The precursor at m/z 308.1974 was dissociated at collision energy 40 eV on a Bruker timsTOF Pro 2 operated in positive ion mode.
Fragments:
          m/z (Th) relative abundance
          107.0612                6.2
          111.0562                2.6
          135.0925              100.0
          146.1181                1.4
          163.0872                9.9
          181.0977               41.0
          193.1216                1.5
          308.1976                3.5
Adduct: [M+H]+
Neutral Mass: 307.1896
Formula: C16H25N3O3
Rdbe: 6
Groups: carboxylic acid; amide; pyrazole
Smiles: CC(C)(C)CN(CC(=O)O)C(=O)Cc1cnn2c1CCCC2
